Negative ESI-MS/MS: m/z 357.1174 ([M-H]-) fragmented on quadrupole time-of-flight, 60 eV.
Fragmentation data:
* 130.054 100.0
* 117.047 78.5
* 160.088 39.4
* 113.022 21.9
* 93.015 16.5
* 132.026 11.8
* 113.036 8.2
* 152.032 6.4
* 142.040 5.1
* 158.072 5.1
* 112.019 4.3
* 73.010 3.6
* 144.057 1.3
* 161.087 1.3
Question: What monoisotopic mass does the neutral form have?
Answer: 358.1241
Question: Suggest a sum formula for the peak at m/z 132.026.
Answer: C8H3FN-
Question: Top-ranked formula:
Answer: C18H16F2N4O2
Question: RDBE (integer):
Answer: 12
Question: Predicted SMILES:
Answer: CN(Cc1nc2ccccc2[nH]1)C(=O)CNC(=O)c1cc(F)cc(F)c1
